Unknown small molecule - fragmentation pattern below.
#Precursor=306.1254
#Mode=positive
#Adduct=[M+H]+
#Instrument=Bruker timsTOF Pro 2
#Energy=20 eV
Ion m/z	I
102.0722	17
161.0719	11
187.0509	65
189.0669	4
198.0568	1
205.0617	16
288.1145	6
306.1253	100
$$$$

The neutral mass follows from [M+H]+ as 306.1254 - 1.0073 = 305.1181 Da.
Within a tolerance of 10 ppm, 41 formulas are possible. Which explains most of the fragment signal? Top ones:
C8H16FN9OS -0.4 ppm, 100%
C15H16FN3O3 +1.8 ppm, 100%
C13H21FNO4P -3.6 ppm, 100%
C12H20ClF4NO +3.8 ppm, 99%
C9H17FN7O2P +5.2 ppm, 100%
Result: C15H16FN3O3 (+1.8 ppm, RDBE 9). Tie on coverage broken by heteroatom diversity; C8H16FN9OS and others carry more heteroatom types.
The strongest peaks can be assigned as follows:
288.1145 C15H15FN3O2+, loss of water (H2O)
102.0722 C5H9FN+, loss of C10H8N2O3
Annotation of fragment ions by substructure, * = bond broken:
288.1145 *CC1CC(F)CN1C(=O)c1cnc2cc(C)ccn2c1=O
102.0722 *CC1CC(F)CN1*
Identified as Cc1ccn2c(=O)c(C(=O)N3CC(F)CC3CO)cnc2c1 (molecular formula C15H16FN3O3).
